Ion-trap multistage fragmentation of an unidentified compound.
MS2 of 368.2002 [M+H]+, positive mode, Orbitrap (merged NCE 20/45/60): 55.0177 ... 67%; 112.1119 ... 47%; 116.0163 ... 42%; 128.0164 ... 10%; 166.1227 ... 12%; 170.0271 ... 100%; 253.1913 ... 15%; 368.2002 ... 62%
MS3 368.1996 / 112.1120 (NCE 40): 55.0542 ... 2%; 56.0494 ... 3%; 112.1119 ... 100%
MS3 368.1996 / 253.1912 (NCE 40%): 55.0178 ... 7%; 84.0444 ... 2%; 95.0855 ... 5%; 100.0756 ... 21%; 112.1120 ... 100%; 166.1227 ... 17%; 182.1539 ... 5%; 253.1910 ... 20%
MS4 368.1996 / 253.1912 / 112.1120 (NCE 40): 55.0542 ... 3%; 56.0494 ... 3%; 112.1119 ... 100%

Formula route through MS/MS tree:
C18H30N3O3S+, minus C11H16N2O3S gives C7H14N+
C18H30N3O3S+, minus C4H5NOS gives C14H25N2O2+, minus C7H11NO2 gives C7H14N+
Q: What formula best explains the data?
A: C18H29N3O3S
Q: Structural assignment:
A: Cc1csc(=O)n1CCC(=O)N1CCC(CCN2CCOCC2)CC1
